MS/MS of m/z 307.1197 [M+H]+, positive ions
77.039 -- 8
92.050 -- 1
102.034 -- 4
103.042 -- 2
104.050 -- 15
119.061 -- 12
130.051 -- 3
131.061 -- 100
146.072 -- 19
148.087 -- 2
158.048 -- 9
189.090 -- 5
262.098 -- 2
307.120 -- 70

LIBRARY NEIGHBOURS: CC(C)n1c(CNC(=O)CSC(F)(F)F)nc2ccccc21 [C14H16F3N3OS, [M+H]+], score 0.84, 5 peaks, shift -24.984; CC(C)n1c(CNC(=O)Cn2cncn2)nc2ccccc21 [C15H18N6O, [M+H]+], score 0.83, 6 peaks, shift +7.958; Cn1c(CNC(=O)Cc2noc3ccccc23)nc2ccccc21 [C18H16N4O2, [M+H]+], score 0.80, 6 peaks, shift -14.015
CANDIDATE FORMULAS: C11H20Cl2N6 (-0.7 ppm), C17H14N4O2 (+2.4 ppm), C11H22ClF3N2S (-6.6 ppm), C10H11FN10O (+7.5 ppm); 44 CHNOPSFCl formulas within 10 ppm
FORMULA: C17H14N4O2
FRAGMENTS: 158.048 C9H6N2O+; 146.072 C8H8N3+; 131.061 C8H7N2+; 119.061 C7H7N2+; 104.050 C7H6N+
NAME: N-[(1H-1,3-benzodiazol-2-yl)methyl]-2-(4-cyanophenoxy)acetamide
SMILES: N#Cc1ccc(OCC(=O)NCc2nc3ccccc3[nH]2)cc1
INSTRUMENT: Bruker timsTOF Pro 2
COLLISION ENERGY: stepped 20/40/60 eV
CCS: 177.1
